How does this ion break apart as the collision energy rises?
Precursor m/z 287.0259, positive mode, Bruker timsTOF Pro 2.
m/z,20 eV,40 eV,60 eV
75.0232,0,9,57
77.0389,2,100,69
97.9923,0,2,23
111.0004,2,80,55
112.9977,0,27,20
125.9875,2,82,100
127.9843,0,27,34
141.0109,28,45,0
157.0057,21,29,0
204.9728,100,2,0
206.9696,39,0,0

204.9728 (C7H6ClO3S+) rules the low-energy spectrum, and 125.9875 (C4H2N2OS+) rules the high-energy one.
1. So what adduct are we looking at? [M+H]+
2. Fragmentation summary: 204.9728 C7H6ClO3S+; 141.0109 C7H6ClO+; 125.9875 C4H2N2OS+; 77.0389 C6H5+; 75.0232 C6H3+
3. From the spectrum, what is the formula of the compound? C11H11ClN2O3S
4. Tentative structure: COc1cc(S(=O)(=O)n2ccc(C)n2)ccc1Cl
5. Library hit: 1-(4-chloro-3-methoxybenzenesulfonyl)-3-methyl-1H-pyrazole
